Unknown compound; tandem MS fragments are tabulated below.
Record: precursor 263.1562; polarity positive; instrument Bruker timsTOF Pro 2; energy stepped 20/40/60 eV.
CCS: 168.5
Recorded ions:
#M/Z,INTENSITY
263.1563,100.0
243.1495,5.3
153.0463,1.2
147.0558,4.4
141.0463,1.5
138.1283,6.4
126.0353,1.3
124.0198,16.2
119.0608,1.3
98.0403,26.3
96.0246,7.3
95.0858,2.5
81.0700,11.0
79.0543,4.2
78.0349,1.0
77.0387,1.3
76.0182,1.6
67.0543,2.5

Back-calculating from [M+H]+, 263.1562 - 1.0073 yields a neutral mass of 262.1489 Da.
10 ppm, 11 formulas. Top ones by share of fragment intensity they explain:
C12H20F2N2O2 -1.4 ppm, 57%
C15H19FN2O +3.0 ppm, 100%
C8H16F2N8 +8.9 ppm, 58%
C10H22N4O2S +9.8 ppm, 36%
C12H23FN2OS -9.9 ppm, 57%
No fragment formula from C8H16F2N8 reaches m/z 138.1283, yet C15H19FN2O explains it as C9H16N+.
The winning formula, C15H19FN2O, shows a +3.0 ppm deviation and RDBE 7.
Peak-by-peak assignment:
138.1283 C9H16N+, loss of C6H4FNO
124.0198 C6H3FNO+, loss of C9H17N
98.0403 C5H5FN+, loss of C10H15NO
96.0246 C5H3FN+, loss of C10H17NO
81.0700 C6H9+, loss of C9H11FN2O
Annotated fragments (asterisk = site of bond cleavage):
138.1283 *N1CCC2(CCCCC2)C1
124.0198 *C(=O)c1ccncc1F
98.0403 *c1ccncc1F
96.0246 *c1ccncc1F
Formula C15H19FN2O - structure O=C(c1ccncc1F)N1CCC2(CCCCC2)C1.
